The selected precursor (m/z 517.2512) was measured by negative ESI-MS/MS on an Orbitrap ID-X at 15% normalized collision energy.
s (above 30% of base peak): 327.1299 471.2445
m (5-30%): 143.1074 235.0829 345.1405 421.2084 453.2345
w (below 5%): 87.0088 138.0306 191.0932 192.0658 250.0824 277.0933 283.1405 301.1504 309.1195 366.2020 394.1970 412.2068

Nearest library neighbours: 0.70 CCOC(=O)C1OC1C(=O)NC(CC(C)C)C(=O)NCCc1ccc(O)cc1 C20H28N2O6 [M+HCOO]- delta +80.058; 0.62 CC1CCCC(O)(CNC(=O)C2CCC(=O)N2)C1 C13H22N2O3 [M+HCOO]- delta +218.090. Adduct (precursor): [M+HCOO]-. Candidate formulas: C16H41N8O2PS2 (-0.3 ppm), C21H36N4O8 (-0.7 ppm), C15H37N8O7P (+1.5 ppm), C22H46ClO4PS (-2.7 ppm); 73 CHNOPSFCl formulas within 5 ppm. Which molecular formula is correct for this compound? C21H36N4O8. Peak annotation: 471.2445 C21H35N4O8-; 453.2345 C21H33N4O7-; 345.1405 C13H21N4O7-; 143.1074 C8H15O2-. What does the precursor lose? CH2O2 (formic acid from the adduct) to 471.2445. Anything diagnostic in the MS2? 143.1074 = fatty acyl carboxylate 8:0. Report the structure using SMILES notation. CCCCCCCC(=O)OCC(O)C(OC)C1OC(C(=O)O)=CC(N=C(N)N)C1NC(C)=O. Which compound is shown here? Laninamivir octanoate.
